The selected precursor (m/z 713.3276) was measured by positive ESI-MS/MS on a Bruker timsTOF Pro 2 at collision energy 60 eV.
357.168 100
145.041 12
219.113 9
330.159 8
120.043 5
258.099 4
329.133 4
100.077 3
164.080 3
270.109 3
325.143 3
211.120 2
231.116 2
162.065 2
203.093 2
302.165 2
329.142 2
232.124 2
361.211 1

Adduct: [2M+H]+
Formula: C17H20N6O3
Groups: amide; methoxy; pyridine; pyrrolidine; imidazole
Smiles: CCn1c(C2CC(OC)CN2C(=O)c2ccc3cncn3c2)n[nH]c1=O
